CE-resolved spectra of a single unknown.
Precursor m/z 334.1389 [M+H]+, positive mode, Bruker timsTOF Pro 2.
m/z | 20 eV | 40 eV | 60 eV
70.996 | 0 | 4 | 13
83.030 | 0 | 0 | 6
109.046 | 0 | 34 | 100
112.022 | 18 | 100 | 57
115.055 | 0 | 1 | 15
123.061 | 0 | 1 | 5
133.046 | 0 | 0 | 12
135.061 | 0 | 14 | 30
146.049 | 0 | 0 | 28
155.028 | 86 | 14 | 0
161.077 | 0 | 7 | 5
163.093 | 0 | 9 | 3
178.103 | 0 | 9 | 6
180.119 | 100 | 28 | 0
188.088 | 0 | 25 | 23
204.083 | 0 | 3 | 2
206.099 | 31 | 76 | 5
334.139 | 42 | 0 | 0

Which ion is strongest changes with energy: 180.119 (C11H15FN+) at the low end, 109.046 (C7H6F+) at the high end.
{"formula": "C17H20FN3OS", "smiles": "Cc1nc(CNC(=O)N2CCCC2Cc2cccc(F)c2)cs1"}
